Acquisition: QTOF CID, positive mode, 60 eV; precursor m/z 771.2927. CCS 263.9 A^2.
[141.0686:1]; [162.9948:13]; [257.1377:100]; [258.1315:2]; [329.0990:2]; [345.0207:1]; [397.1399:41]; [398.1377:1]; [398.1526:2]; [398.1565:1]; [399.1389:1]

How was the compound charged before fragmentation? [2M+Na]+. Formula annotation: C17H22N6O2S. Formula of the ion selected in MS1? C34H44N12NaO4S2+. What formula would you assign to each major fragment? 257.1377 C12H18N4NaO+, 162.9948 C5H4N2NaOS+. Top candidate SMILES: O=C(NCc1cscn1)N1CCOC(c2ccnc(N3CCCC3)n2)C1. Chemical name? 2-[2-(pyrrolidin-1-yl)pyrimidin-4-yl]-N-[(1,3-thiazol-4-yl)methyl]morpholine-4-carboxamide.
